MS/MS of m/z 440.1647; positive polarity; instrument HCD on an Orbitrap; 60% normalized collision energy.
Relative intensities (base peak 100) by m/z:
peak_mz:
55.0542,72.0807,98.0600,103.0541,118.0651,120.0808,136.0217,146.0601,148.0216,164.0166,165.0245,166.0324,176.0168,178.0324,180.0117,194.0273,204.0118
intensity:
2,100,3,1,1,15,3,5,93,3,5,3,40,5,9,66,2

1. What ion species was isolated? [M+H]+
2. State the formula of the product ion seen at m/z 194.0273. C9H8NO2S+
3. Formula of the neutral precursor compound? C23H25N3O4S
4. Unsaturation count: 13
5. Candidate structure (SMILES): c12ccccc1nc(C(O)C(O)C(=O)NC(Cc1ccccc1)C(=O)N1CCCC1)s2
